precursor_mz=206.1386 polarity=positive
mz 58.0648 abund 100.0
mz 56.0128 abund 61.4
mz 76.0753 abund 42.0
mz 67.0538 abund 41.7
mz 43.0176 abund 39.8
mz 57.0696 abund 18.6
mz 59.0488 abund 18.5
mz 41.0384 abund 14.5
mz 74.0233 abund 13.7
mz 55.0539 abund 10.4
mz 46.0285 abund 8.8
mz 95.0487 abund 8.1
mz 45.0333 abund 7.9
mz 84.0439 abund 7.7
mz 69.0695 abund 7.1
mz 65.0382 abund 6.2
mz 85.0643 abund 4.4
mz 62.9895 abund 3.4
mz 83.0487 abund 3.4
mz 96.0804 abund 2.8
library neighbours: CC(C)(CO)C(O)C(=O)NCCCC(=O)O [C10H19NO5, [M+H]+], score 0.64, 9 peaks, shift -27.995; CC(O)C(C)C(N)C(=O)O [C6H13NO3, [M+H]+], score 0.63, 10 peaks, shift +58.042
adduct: [M+H]+
candidate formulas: C9H19NO4 (-0.4 ppm)
formula: C9H19NO4
diagnostic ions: 57.0696 = butyl cation
class: Fatty Acyls / Fatty amides
smiles: CC(C)(CO)C(O)C(=O)NCCCO
instrument: Orbitrap ID-X
collision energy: 60% (normalized)
